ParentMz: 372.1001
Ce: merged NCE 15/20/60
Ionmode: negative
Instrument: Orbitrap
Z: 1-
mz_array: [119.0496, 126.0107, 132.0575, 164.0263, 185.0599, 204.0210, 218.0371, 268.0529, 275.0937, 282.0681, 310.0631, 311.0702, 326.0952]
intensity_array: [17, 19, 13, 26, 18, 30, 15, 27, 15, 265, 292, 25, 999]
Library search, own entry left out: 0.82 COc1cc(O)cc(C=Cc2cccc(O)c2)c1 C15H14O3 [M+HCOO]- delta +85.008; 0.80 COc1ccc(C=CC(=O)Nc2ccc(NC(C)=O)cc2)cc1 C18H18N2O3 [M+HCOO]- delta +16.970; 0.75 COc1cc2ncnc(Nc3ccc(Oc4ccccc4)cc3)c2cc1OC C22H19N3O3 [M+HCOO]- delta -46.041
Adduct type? [M+HCOO]-
Formulas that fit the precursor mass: C19H18ClNO2 (-2.2 ppm), C14H15F2N3O4 (-3.6 ppm), C10H11F2N9O2 (+4.6 ppm); 30 CHNOPSFCl formulas within 5 ppm
Which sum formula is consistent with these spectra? C19H18ClNO2
Contained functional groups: ketone; methoxy; aniline nitrogen; benzene ring; aryl chloride
Structure, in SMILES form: COc1ccc(C2CC(=O)C=C(Nc3ccc(Cl)cc3)C2)cc1
